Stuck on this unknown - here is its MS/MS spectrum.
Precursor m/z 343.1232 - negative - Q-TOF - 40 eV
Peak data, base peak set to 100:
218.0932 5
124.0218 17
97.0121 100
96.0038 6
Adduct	[M-H]-
Formula	C17H20N4O2S
Smiles	CN(C)Cc1ccc(C(N)=O)cc1NC(=O)c1scnc1C1CC1
Name	N-{5-carbamoyl-2-[(dimethylamino)methyl]phenyl}-4-cyclopropyl-1,3-thiazole-5-carboxamide
